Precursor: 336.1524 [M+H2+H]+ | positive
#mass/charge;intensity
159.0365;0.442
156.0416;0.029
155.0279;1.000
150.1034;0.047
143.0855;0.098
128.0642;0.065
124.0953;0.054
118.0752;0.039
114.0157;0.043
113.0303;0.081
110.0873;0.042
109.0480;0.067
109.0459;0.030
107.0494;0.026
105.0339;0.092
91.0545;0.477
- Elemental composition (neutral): C17H20FN3OS
- Main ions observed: 159.0365 C9H4FN2+; 155.0279 C6H7N2OS+; 91.0545 C7H7+
- Indicative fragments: 109.0459 = fluorobenzyl, 91.0545 = benzyl/tropylium
- Functional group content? urea, benzene ring, thiazole, aryl fluoride
- Please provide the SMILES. c1nc(C)sc1CNC(=O)N(Cc1ccccc1F)C1CCC1
- Which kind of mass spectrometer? Bruker timsTOF Pro 2
- CE: 40 eV
- Collision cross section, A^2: 178.7
